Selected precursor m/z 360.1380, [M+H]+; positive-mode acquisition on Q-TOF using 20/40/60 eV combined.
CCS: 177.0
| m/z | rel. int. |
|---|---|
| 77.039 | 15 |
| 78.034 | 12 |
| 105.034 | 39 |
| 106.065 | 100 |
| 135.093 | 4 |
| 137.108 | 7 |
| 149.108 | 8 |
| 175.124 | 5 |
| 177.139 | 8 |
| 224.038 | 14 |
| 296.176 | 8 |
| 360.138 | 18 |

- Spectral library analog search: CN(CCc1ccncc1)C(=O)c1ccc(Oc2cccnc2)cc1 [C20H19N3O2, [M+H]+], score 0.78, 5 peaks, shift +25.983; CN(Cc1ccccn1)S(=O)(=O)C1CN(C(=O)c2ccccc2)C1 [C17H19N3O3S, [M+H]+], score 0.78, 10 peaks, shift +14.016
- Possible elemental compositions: C18H21N3O3S (+1.0 ppm), C13H22ClN7OS (+3.4 ppm), C15H19F6NO2 (-3.5 ppm), C15H23Cl2N5O (+7.7 ppm); 79 CHNOPSFCl formulas within 10 ppm
- Which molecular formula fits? C18H21N3O3S
- Elemental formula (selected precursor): C18H22N3O3S+
- Signature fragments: 105.034 = benzoyl; 77.039 = phenyl
- Structural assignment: CC(c1ccccn1)N(C)S(=O)(=O)C1CN(C(=O)c2ccccc2)C1
